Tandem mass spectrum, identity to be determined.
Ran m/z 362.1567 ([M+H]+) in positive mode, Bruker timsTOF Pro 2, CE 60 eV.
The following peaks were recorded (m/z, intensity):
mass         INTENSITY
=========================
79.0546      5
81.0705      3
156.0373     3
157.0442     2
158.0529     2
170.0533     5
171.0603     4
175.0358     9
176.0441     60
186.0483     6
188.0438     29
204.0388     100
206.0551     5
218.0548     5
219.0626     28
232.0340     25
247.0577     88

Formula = C20H21F2NO3
Smiles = COc1ccc(-c2ccc(C(=O)NCCC3(O)CCC3)c(F)c2)c(F)c1
